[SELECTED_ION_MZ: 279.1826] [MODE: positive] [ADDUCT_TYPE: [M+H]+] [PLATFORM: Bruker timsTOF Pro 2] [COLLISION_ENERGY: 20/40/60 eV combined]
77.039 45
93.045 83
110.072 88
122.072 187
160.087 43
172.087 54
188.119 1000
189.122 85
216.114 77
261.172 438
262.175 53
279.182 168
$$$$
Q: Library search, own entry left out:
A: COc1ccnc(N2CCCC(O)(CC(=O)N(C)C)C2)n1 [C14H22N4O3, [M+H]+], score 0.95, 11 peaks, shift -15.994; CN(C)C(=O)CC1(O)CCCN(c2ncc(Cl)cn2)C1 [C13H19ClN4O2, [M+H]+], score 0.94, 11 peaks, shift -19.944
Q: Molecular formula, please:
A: C14H22N4O2
Q: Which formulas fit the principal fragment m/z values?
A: 261.172 C14H21N4O+, 188.119 C11H14N3+, 122.072 C6H8N3+, 110.072 C5H8N3+, 93.045 C5H5N2+
Q: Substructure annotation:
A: amide; alcohol; piperidine; pyrimidine
Q: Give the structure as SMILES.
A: n1cc(C)cnc1N1CCCC(O)(CC(=O)N(C)C)C1
